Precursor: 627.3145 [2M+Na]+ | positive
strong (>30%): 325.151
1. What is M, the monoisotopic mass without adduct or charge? 302.1630
2. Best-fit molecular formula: C17H22N2O3
3. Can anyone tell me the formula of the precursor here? C34H44N4NaO6+
4. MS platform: Bruker timsTOF Pro 2
5. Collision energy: 20/40/60 eV combined
6. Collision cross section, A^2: 244.7
